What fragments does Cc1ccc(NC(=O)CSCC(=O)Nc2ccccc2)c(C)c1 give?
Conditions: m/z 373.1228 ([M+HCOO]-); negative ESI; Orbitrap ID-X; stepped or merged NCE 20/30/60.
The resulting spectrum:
'92.0498','15' [C6H6N-]|'158.0600','12'|'164.0167','68' [C8H6NOS-]|'192.0479','48' [C10H10NOS-]|'293.1285','48'|'327.1162','100' [C18H19N2O2S-]
